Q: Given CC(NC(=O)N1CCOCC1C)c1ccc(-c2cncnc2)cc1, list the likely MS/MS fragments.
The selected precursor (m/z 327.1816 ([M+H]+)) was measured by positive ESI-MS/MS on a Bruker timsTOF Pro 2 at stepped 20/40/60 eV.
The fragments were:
156.0689 38 C10H8N2+
182.0719 9 C11H8N3+
183.0898 41 C12H11N2+
211.0748 2
226.0981 100 C13H12N3O+
327.1824 44 C18H23N4O2+
CCS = 195.9
